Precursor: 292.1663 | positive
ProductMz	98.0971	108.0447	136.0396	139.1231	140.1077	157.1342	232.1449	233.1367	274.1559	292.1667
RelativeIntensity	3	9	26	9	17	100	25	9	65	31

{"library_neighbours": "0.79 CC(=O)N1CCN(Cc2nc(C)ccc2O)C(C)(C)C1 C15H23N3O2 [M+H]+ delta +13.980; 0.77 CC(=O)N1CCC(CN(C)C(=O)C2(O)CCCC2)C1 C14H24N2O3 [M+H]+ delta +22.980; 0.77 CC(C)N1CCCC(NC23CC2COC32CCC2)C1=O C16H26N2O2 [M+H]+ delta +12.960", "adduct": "[M+H]+", "neutral_mass": "291.1583", "candidate_formulas": "C8H21N9OS (+0.2 ppm), C15H21N3O3 (+2.5 ppm), C15H24ClF2N (+8.6 ppm), C10H19F2N7O (-9.9 ppm); 15 CHNOPSFCl formulas within 10 ppm", "formula": "C15H21N3O3", "smiles": "CC(=O)NCC1CCCCN1C(=O)Cc1ccc(O)cn1", "instrument": "Bruker timsTOF Pro 2", "collision_energy": "20 eV", "ccs": "168.6"}
